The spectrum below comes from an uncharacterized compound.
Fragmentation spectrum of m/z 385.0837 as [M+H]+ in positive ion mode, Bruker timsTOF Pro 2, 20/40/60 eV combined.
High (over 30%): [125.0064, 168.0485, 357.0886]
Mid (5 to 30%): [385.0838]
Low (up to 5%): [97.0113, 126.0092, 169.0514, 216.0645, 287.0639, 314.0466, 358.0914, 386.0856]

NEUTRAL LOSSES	CO (carbon monoxide) to 357.0886
FORMULA	C17H15F3N2O3S
GROUPS	amide; lactam; benzene ring; piperazine; thiophene; trifluoromethyl
SMILES	Cc1ccc(C(=O)N2CCNC(=O)C2c2ccc(OC(F)(F)F)cc2)s1
